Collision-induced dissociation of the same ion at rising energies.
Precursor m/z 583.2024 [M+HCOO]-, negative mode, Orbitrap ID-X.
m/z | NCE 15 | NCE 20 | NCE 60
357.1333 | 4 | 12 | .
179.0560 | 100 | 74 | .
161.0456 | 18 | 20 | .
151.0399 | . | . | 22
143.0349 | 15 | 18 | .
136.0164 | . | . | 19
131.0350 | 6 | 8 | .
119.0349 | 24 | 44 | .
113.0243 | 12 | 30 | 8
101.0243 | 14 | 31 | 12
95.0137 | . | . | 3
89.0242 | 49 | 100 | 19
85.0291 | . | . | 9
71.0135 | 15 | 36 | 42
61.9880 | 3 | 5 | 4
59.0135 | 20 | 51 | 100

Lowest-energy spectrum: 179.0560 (C6H11O6-) on top. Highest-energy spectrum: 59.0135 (C2H3O2-) on top.
Q: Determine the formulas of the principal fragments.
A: 357.1333 C20H21O6-; 179.0560 C6H11O6-; 161.0456 C6H9O5-; 151.0399 C8H7O3-; 143.0349 C6H7O4-; 136.0164 C7H4O3-; 119.0349 C4H7O4-; 113.0243 C5H5O3-
Q: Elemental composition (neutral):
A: C26H34O12
Q: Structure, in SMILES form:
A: COc1cc(C2OCC(C(OC3OC(CO)C(O)C(O)C3O)c3ccc(O)c(OC)c3)C2CO)ccc1O
Q: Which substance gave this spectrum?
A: Tanegoside (Not validated)
